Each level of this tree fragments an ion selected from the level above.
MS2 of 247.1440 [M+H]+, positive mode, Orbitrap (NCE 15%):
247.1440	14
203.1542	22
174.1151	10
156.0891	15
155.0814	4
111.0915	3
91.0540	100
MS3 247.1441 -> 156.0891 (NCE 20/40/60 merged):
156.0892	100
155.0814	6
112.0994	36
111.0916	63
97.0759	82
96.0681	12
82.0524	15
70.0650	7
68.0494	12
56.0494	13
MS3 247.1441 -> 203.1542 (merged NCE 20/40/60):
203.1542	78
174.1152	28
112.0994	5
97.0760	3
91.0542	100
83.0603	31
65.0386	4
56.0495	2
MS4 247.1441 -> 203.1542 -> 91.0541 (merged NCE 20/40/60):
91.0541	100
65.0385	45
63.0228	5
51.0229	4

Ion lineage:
C14H19N2O2+ -(C7H7)-> C7H12N2O2+
C14H19N2O2+ -(CO2)-> C13H19N2+ -(C6H12N2)-> C7H7+
1. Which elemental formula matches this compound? C14H18N2O2
2. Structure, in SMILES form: c1ccccc1COC(=O)N1CCNCC12CC2
